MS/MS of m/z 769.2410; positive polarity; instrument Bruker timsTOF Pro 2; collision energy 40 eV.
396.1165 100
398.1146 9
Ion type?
[2M+Na]+
Elemental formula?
C19H20FN3O2S
What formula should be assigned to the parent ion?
C38H40F2N6NaO4S2+
